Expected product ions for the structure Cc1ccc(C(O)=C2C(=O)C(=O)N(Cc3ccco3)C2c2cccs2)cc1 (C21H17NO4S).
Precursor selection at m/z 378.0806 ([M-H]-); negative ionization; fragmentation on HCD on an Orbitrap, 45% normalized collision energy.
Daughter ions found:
41.9980=0.026
82.9955=1.000
143.0495=0.177
199.0578=0.182
227.0527=0.231
255.0476=0.054
378.0798=0.032
